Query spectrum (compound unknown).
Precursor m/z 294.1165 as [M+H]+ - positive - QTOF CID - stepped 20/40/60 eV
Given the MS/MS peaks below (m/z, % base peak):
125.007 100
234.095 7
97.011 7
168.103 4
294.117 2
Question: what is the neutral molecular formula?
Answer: C15H19NO3S
Question: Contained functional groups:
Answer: ester; amide; methoxy; pyrrolidine; thiophene
Question: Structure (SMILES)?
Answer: C12CCCC1CN(C(=O)c1sccc1C)C2C(=O)OC
